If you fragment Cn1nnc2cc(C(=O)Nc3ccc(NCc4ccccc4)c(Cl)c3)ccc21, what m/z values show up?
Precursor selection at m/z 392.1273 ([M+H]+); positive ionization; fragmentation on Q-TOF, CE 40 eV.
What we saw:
tall (> 30 %): 91.055 [C7H7+] | medium (5–30 %): 160.051 [C8H6N3O+] 132.045 | short (≤ 5 %): 104.050 [C7H6N+]
